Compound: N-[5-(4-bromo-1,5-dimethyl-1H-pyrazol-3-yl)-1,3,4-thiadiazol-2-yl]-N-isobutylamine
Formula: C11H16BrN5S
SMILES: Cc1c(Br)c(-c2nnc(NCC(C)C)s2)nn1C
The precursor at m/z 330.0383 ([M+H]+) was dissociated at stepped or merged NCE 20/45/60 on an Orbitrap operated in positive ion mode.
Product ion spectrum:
330.0379/999
273.9757/372
199.9817/146
75.0010/143
198.9740/116
195.0573/111
231.9539/94
153.0354/65
57.0698/59
122.0712/56
136.0743/56
55.0542/40
43.0291/27
